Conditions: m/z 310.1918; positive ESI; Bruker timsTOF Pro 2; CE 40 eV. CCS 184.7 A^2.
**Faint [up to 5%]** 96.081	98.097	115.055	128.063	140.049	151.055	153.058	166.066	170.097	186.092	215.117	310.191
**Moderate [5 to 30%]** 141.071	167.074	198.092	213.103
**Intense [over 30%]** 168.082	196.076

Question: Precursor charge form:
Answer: [M+H]+
Question: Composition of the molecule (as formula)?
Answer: C19H23N3O
Question: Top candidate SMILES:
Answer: Cc1nc(-c2ccccc2)ccc1C(=O)NC1CCNCC1C
